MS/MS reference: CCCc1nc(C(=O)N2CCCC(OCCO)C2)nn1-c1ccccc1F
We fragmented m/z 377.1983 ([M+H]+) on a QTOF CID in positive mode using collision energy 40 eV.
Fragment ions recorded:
INTENSE: [232.0889]
MODERATE: [315.1625, 135.0360]
FAINT: [250.0993, 110.0611, 206.1095, 163.0309]
